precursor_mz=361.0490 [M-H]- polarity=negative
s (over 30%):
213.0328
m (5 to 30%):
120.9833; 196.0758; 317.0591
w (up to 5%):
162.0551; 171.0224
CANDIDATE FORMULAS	C17H7FN6O3 (-0.2 ppm), C16H17ClF2O3S (+2.1 ppm), C16H14N2O6S (-2.7 ppm); 78 CHNOPSFCl formulas within 5 ppm
FORMULA	C16H14N2O6S
FRAGMENTS	317.0591 C15H13N2O4S-; 213.0328 C8H9N2O3S-; 196.0758 C13H10NO-
SMILES	c1cc(S(=O)(=O)NC(C)=O)ccc1NC(=O)c1ccccc1C(=O)O
NAME	Phthalylsulfacetamide
INSTRUMENT	Orbitrap ID-X
COLLISION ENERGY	20% (normalized)
